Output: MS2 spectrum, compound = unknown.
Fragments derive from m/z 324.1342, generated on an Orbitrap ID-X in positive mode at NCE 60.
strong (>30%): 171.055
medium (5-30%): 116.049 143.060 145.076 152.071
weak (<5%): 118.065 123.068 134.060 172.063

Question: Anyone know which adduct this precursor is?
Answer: [M+H]+
Question: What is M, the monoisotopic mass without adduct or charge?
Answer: 323.1270
Question: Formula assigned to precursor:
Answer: C18H18N3O3+
Question: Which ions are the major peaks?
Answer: 171.055 C10H7N2O+, 145.076 C9H9N2+, 116.049 C8H6N+
Question: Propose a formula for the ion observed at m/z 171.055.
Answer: C10H7N2O+
Question: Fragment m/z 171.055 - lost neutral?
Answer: C8H11NO2
Question: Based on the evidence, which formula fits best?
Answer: C18H17N3O3
Question: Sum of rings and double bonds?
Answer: 12
Question: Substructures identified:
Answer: amide; methoxy; benzene ring; pyridine
Question: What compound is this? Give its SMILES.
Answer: COc1ccc(NC(=O)c2cccn2-c2cccnc2)cc1OC
Question: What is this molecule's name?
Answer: N-(3,4-DIMETHOXYPHENYL)-1-(PYRIDIN-3-YL)-1H-PYRROLE-2-CARBOXAMIDE
